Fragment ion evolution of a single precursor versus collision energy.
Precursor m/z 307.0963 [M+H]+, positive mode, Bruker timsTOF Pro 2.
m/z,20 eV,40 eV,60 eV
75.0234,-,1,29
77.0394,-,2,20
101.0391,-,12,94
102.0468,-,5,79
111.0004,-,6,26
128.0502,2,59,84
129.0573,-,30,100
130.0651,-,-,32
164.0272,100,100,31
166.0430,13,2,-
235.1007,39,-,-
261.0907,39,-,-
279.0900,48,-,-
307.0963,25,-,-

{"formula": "C14H15ClN4O2", "smiles": "O=C(O)C1CCCN1Cc1cn(-c2ccc(Cl)cc2)nn1"}
